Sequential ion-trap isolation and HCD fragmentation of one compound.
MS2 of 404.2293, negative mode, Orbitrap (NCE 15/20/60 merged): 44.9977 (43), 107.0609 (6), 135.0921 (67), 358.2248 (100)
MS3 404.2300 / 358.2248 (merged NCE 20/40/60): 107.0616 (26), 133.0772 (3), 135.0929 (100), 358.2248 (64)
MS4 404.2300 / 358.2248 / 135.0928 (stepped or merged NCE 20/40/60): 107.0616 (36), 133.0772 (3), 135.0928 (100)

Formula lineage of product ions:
C20H30N5O4-, minus CH2O2 gives C19H28N5O2-, minus C11H17N3O2 gives C8H11N2-
adduct: [M+HCOO]-
formula: C19H29N5O2
smiles: O=C(Cc1n[nH]c2c1CCCC2)NC1CCCN(C(=O)N2CCCC2)C1
